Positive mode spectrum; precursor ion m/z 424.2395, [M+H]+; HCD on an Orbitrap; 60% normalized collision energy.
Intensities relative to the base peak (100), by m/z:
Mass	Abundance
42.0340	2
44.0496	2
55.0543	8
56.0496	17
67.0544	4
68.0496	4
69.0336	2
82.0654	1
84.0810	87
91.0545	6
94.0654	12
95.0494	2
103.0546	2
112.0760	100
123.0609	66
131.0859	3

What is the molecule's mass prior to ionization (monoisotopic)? 423.2322
Give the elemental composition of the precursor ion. C25H31FN3O2+
Exercise: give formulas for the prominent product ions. 123.0609 C8H8F+; 112.0760 C6H10NO+; 94.0654 C6H8N+; 84.0810 C5H10N+; 56.0496 C3H6N+
Label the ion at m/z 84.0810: C5H10N+
For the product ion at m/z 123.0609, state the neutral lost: C17H23N3O2
Indicative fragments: 91.0545 = benzyl/tropylium; 84.0810 = tetrahydropyridinium (piperidine type)
Identify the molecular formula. C25H30FN3O2
RDB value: 12
Groups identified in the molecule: amide; urea; benzene ring; piperidine; aryl fluoride
Structure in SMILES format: c1ccc(C2CC(NC(=O)N3CCC(C(=O)NCc4ccc(C)c(F)c4)CC3)C2)cc1
